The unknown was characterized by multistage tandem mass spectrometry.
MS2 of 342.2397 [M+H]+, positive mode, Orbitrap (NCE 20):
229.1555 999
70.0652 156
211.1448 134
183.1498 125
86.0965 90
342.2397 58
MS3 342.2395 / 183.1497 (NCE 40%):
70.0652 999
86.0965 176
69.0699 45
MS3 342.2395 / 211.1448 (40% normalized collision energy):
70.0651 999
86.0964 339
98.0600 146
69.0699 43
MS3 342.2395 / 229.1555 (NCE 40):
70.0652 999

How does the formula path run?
C17H32N3O4+, minus C7H13NO3 gives C10H19N2O+
C17H32N3O4+, minus C6H13NO2 gives C11H19N2O2+
C17H32N3O4+, minus C6H11NO gives C11H21N2O3+
formula	C17H31N3O4
class	Carboxylic acids and derivatives / Amino acids, peptides, and analogues
smiles	O=C(C(N)C(C)CC)N1CCCC1C(=O)NC(C(=O)O)C(C)CC
name	diprotin A
reported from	Bacillus cereus
